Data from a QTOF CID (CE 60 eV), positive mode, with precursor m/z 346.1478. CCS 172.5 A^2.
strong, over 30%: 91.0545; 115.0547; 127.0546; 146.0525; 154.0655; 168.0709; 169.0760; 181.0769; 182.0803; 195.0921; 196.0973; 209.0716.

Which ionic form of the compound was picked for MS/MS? [M+H]+
Neutral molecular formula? C17H17F2N5O
SMILES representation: CN(C(=O)c1ccn2nnnc2c1)C(CCc1ccccc1)C(F)F
